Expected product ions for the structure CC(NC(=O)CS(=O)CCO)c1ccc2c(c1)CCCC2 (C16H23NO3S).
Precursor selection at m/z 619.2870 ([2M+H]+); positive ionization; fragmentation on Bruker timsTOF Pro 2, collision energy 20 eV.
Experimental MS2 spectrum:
310.149 [100] (C16H24NO3S+)
159.117 [71] (C12H15+)
152.037 [64] (C4H10NO3S+)
134.026 [5] (C4H8NO2S+)
CCS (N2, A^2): 240.6
